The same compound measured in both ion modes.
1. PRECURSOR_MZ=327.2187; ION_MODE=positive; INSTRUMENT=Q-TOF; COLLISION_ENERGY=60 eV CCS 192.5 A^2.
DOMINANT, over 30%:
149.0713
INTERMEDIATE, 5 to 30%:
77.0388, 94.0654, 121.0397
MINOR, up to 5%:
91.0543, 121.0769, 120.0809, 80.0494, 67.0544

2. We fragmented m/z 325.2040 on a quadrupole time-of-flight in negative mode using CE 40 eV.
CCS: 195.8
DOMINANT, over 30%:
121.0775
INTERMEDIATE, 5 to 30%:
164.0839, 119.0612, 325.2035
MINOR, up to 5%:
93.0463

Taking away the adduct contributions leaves 326.2114 from 327.2187 as [M+H]+; 326.2113 from 325.2040 as [M-H]-.
- What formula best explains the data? C19H26N4O
- Product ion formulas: from the [M-H]- precursor, 164.0839 C8H10N3O-, 121.0775 C7H9N2-, 119.0612 C7H7N2-, 93.0463 C5H5N2-
- Can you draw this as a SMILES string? CC(C)c1ccc(C(N)CNC(=O)c2n[nH]c3c2CCCC3)cc1
